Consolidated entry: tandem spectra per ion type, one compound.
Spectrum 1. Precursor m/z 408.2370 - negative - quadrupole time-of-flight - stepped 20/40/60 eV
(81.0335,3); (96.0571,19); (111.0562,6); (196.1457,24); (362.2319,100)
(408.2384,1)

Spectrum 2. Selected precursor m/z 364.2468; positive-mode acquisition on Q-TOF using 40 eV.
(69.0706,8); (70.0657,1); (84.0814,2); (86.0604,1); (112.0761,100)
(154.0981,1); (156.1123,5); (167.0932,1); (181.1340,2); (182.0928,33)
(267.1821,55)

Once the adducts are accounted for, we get 363.2388 from 408.2370 as [M+HCOO]-, 363.2395 from 364.2468 as [M+H]+.
Which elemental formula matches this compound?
C17H29N7O2
Give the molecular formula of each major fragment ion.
from the [M+HCOO]- precursor, 362.2319 C17H28N7O2-; 196.1457 C10H18N3O-; 111.0562 C5H7N2O-; 96.0571 C4H6N3-
Compound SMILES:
CCc1nncn1CCNC(=O)N1CCN(C(=O)N2CCCCC2)CC1
Putative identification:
N-[2-(3-ethyl-4H-1,2,4-triazol-4-yl)ethyl]-4-(piperidine-1-carbonyl)piperazine-1-carboxamide
